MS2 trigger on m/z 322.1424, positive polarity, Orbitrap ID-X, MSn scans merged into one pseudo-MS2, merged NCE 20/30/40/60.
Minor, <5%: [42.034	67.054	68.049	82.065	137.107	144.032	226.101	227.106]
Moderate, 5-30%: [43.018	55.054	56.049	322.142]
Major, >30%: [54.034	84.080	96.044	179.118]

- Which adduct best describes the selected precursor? [M+H]+
- What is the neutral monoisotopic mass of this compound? 321.1356
- Which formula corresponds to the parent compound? C15H20ClN5O
